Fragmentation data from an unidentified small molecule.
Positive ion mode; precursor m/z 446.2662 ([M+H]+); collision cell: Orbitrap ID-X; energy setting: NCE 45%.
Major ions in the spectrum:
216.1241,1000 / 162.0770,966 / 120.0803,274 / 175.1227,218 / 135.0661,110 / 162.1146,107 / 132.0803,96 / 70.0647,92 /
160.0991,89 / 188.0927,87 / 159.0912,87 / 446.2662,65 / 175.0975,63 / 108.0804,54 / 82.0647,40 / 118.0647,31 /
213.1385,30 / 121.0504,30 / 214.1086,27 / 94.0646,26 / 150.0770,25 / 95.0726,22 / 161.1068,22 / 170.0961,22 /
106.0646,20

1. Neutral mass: 445.2590
2. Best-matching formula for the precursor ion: C25H32N7O+
3. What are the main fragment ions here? 216.1241 C11H14N5+, 175.1227 C11H15N2+, 162.1146 C10H14N2+, 162.0770 C7H8N5+, 135.0661 C6H7N4+, 132.0803 C9H10N+, 120.0803 C8H10N+, 70.0647 C4H8N+
4. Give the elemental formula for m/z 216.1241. C11H14N5+
5. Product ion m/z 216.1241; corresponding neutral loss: C14H18N2O
6. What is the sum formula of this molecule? C25H31N7O
7. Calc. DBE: 14
8. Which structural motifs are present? tertiary amine; aniline nitrogen; benzene ring; piperidine; piperazine; alkyne
9. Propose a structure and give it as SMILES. Cc1nnc2ccc(N3CCC(OCC#CCN4CCN(c5ccccc5)CC4)CC3)nn12
